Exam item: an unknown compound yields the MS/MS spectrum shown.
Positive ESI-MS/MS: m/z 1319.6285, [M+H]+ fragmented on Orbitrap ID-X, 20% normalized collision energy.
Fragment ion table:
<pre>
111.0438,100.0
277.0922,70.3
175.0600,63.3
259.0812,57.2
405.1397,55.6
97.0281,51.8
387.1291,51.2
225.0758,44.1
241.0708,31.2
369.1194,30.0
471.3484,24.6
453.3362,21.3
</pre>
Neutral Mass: 1318.6194
Formula: C63H98O29
Rdbe: 15
Groups: carboxylic acid; ester; alcohol; glycoside
Smiles: CC1OC(OC2C(OC(=O)C34C=CC5(C)C(=CCC6C7(C)CC(O)C(OC8OC(CO)C(O)C(O)C8OC8OCC(OC(=O)CC(C)(O)CC(=O)O)C(O)C8O)C(C)(C)C7CCC65C)C3CC(C)(C)CC4)OCC(O)C2OC2OCC(O)C(O)C2O)C(O)C(O)C1O
Name: Tubeimoside 1
